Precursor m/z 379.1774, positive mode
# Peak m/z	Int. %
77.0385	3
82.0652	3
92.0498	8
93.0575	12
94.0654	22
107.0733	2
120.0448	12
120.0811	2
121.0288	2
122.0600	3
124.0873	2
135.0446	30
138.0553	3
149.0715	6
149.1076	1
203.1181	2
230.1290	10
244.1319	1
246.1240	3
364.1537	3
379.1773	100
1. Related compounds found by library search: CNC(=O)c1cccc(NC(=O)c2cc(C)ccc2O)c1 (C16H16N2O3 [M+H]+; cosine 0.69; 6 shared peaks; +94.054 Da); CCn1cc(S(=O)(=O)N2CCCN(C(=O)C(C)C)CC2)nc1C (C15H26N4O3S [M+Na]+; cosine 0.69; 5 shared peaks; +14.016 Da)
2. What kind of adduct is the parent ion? [M+H]+
3. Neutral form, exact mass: 378.1692
4. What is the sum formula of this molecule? C21H22N4O3
5. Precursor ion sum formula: C21H23N4O3+
6. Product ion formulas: 120.0448 C7H6NO+; 94.0654 C6H8N+; 93.0575 C6H7N+
7. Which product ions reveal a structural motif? 77.0385 = phenyl
8. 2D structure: COc1ccccc1-c1nc(C2CCN(C(=O)c3ccnc(C)c3)CC2)no1
9. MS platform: Bruker timsTOF Pro 2
10. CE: stepped 20/40/60 eV
11. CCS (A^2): 198.1
